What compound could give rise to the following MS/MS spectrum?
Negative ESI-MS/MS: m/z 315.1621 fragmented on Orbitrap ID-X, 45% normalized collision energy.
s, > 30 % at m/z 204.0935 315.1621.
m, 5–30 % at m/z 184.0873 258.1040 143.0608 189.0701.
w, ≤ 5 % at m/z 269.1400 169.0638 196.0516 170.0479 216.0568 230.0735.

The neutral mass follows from [M-H]- as 315.1621 + 1.0073 = 316.1694 Da.
Taking C17H21FN4O from the 13 candidates at 5 ppm (-1.8 ppm error, RDBE 9).
Here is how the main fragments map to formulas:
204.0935 C11H11FN3-, loss of C6H9NO
184.0873 C11H10N3-, loss of C6H10FNO
Putative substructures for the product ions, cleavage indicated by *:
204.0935 *Nc1ccc(-n2nc(C)cc2C)c(F)c1
184.0873 *Nc1ccc(-n2nc(C)cc2C)c(*)c1
Formula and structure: C17H21FN4O; Cc1cc(C)n(-c2ccc(NC(=O)C3CCN(C)C3)cc2F)n1
